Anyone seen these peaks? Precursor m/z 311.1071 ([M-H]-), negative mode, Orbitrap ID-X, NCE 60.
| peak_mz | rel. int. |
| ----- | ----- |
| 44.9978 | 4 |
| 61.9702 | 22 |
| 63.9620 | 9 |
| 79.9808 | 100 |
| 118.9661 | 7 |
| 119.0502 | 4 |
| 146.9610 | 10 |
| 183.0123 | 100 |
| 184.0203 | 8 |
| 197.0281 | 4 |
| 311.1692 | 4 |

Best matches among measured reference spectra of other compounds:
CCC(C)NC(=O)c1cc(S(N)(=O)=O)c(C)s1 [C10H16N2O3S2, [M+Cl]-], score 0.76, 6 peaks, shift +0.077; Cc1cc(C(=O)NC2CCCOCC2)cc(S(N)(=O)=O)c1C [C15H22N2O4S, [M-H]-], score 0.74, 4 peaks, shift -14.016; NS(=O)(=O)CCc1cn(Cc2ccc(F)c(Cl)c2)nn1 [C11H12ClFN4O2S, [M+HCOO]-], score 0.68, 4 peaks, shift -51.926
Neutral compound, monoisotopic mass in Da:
312.1144
Molecular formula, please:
C14H20N2O4S
Precursor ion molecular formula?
C14H19N2O4S-
Major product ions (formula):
197.0281 C9H9O3S-; 183.0123 C8H7O3S-; 79.9808 H2NO2S-; 63.9620 O2S-; 61.9702 NOS-
